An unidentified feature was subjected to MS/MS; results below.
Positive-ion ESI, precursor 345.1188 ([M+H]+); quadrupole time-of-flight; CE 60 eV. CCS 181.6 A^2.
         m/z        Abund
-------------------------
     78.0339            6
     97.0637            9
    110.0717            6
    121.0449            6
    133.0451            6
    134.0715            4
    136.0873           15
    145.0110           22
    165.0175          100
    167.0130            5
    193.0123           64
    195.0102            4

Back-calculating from [M+H]+, 345.1188 - 1.0073 yields a neutral mass of 344.1115 Da.
Taking C17H17FN4OS from the 79 candidates at 10 ppm (+2.4 ppm error, RDBE 11).
The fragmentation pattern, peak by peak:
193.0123 C10H6FOS+, loss of C7H12N4
165.0175 C9H6FS+, loss of C8H12N4O
145.0110 C9H5S+, loss of C8H13FN4O
136.0873 C7H10N3+, loss of C10H8FNOS
110.0717 C5H8N3+, loss of C12H10FNOS
Pieces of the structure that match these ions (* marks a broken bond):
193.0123 *C(=O)c1sc2cccc(F)c2c1C
165.0175 *c1sc2cccc(F)c2c1C
145.0110 *c1sc2cccc(*)c2c1C
136.0873 *C1CCc2nnc(C)n2C1
Output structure Cc1c(C(=O)NC2CCc3nnc(C)n3C2)sc2cccc(F)c12, formula C17H17FN4OS.
